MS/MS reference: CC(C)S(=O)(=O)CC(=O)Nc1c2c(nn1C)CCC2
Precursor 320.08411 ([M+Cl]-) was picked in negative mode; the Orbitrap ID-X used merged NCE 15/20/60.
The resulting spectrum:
63.96190 (14), 78.98534 (67), 121.03246 (30), 284.10745 (100)
